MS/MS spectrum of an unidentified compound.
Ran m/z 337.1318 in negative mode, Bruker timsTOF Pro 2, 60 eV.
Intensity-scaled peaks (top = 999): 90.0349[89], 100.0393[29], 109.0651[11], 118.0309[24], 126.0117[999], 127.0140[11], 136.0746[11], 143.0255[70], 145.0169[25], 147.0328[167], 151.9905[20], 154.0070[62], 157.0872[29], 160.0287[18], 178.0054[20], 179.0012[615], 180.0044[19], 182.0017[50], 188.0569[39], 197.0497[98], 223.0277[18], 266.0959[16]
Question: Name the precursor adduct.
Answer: [M-H]-
Question: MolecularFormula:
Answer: C17H23ClN2O3
Question: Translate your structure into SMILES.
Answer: CCNC(=O)c1ccc(Cl)cc1NC(=O)C1OCCC1C(C)C
